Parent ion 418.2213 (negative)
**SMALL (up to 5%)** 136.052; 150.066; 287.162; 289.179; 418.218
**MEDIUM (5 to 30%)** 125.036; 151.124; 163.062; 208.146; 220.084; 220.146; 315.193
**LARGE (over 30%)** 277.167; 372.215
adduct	[M+HCOO]-
candidate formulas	C20H30F3NO2 (+0.6 ppm), C18H27N7O2 (+1.3 ppm), C18H29F6N (+7.2 ppm), C17H34F3NO2S (-8.4 ppm), C18H32FN3O2S (+8.5 ppm); 38 CHNOPSFCl formulas within 10 ppm
formula	C18H27N7O2
fragments	372.215 C18H26N7O2-, 277.167 C14H21N4O2-, 151.124 C9H15N2-
neutral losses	CH2O2 (formic acid from the adduct) to 372.215
smiles	c1(C)nnc2n1CC(C(=O)NC)N(C(=O)c1cc(C)n(C(CC)CC)n1)C2
instrument	Bruker timsTOF Pro 2
collision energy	20/40/60 eV combined
ccs	199.3
